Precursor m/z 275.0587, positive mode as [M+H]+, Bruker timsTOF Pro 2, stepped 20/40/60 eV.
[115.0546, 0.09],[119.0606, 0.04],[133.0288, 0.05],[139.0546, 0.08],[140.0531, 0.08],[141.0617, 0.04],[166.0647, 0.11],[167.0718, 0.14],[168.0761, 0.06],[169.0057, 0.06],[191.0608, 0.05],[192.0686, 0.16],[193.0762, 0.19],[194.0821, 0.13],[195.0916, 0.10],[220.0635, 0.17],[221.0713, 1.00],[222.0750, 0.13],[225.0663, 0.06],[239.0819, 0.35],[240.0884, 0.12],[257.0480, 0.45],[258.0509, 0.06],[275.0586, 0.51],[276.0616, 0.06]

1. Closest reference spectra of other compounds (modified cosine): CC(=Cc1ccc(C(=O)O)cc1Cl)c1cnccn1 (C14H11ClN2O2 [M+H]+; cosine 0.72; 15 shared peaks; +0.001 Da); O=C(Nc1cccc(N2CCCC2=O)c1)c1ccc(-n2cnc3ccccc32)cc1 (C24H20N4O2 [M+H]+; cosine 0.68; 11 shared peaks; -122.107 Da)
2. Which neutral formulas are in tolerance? C6H13Cl2FN6O (+0.8 ppm), C14H11ClN2O2 (+1.9 ppm), C6H15ClN4O4S (+4.3 ppm), C10H4F2N8 (-4.7 ppm), C8H6N10S (+6.1 ppm); 45 CHNOPSFCl formulas within 10 ppm
3. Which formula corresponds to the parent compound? C14H11ClN2O2
4. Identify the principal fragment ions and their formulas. 257.0480 C14H10ClN2O+, 239.0819 C14H11N2O2+, 221.0713 C14H9N2O+
5. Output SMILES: CC(=Cc1cccc(C(=O)O)c1Cl)c1cnccn1
